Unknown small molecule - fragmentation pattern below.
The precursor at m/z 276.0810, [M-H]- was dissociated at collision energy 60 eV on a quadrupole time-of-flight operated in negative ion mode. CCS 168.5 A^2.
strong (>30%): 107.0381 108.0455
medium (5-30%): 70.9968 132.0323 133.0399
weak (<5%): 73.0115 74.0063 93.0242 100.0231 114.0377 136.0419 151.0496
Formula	C13H15N3O2S
Groups	amide; pyridine; thiazole
Name	N-[(2,4-dimethyl-1,3-thiazol-5-yl)methyl]-4-hydroxy-5-methylpyridine-3-carboxamide
Smiles	Cc1nc(C)c(CNC(=O)c2cncc(C)c2O)s1
